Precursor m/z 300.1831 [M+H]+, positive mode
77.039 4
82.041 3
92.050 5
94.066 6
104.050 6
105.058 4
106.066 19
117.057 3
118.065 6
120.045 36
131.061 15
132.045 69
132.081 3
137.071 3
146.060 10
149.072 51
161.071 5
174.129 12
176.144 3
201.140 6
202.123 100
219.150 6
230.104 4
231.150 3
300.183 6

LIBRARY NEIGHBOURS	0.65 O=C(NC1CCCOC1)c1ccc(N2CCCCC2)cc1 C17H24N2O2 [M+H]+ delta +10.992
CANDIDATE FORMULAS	C8H23ClFN9 (+3.1 ppm), C16H21N5O (+4.1 ppm), C11H27FN3O3P (-5.3 ppm), C12H27ClFN3O2 (-5.9 ppm); 15 CHNOPSFCl formulas within 10 ppm
FORMULA	C16H21N5O
SMILES	O=C(NCc1c[nH]nn1)c1ccc(N2CCCCCC2)cc1
INSTRUMENT	Bruker timsTOF Pro 2
COLLISION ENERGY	40 eV
